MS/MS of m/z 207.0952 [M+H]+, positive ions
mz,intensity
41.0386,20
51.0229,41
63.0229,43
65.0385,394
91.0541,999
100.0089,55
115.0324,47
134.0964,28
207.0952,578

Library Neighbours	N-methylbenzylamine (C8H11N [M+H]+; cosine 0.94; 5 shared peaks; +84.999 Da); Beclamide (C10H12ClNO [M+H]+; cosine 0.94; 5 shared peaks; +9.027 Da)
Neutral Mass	206.0878
Formula	C11H14N2S
Fragments	115.0324 C4H7N2S+, 100.0089 C3H4N2S+, 91.0541 C7H7+
Neutral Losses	C7H8 (toluene) to 115.0324
Smiles	C(c1ccccc1)N1CCN=C1SC
Instrument	Orbitrap ID-X, MSn scans merged into one pseudo-MS2
Collision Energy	stepped or merged NCE 20/30/40/60
